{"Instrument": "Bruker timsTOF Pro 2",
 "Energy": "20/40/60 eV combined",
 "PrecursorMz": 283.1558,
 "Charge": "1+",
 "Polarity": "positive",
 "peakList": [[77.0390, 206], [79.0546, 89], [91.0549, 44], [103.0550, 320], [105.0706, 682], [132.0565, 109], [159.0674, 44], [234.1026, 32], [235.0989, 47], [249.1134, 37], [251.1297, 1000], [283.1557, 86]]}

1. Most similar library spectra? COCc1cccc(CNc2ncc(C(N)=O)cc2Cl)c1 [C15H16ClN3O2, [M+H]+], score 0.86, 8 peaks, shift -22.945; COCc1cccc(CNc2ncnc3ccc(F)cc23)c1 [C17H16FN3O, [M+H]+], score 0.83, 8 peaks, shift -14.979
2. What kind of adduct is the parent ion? [M+H]+
3. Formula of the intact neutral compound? C16H18N4O
4. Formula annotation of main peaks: 251.1297 C15H15N4+; 105.0706 C8H9+; 103.0550 C8H7+
5. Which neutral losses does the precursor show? CH4O (methanol) to 251.1297
6. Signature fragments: 91.0549 = benzyl/tropylium, 77.0390 = phenyl
7. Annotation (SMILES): COCc1ccccc1CNc1nnc(C)c(C)c1C#N
